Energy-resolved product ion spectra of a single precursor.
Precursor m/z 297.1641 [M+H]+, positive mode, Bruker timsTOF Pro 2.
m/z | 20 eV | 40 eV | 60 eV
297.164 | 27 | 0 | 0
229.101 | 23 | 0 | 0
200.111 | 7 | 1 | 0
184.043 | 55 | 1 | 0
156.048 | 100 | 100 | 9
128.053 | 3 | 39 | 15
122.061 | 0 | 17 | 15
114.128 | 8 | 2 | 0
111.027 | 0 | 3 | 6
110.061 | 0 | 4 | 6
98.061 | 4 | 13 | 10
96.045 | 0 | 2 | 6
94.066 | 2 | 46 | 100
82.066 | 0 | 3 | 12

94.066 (C6H8N+) becomes the base peak at high energy, while 156.048 (C7H10NOS+) holds that role at low energy.
Elemental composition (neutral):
C15H24N2O2S
Deduced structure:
CCN(C(=O)C1CSC2(C)CCC(=O)N12)C1CCCC1
Compound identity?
N-cyclopentyl-N-ethyl-7a-methyl-5-oxo-hexahydropyrrolo[2,1-b][1,3]thiazole-3-carboxamide
